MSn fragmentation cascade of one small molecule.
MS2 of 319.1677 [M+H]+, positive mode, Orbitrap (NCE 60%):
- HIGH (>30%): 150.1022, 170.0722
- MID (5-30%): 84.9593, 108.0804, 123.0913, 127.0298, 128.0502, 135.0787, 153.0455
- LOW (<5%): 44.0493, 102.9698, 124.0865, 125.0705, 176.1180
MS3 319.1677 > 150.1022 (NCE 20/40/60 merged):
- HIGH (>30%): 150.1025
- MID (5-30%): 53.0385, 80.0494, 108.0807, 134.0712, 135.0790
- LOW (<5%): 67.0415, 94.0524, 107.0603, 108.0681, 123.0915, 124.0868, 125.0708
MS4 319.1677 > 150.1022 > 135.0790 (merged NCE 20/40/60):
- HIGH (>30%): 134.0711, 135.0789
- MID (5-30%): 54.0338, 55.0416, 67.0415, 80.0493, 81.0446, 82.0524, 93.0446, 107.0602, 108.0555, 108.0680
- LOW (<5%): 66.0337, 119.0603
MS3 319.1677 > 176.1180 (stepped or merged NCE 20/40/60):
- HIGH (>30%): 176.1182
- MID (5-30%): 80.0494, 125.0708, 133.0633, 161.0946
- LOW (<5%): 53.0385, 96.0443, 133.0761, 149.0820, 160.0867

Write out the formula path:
C15H20FN6O+ -(C7H8FN3O)-> C8H12N3+ -(CH3)-> C7H9N3+
C15H20FN6O+ -(C5H6FN3O)-> C10H14N3+
{"formula": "C15H19FN6O", "smiles": "CCc1cnc(N2CCN(c3nc(C)c(F)c(=O)[nH]3)CC2)nc1"}
